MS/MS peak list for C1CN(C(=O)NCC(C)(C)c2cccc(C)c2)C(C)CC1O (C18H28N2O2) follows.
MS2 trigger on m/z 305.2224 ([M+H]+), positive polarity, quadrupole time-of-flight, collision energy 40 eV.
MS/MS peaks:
m/z,I(rel),Annotation
69.0697,3,C5H9+
70.0649,7,C4H8N+
79.0543,6,C6H7+
81.0698,20,C6H9+
96.0809,3,C6H10N+
98.0968,100,C6H12N+
99.0808,2,C6H11O+
100.0396,10,C4H6NO2+
105.0703,42,
116.1075,35,C6H14NO+
119.0859,4,C9H11+
124.0760,9,C7H10NO+
142.0865,8,C7H12NO2+
190.1232,3,C12H16NO+
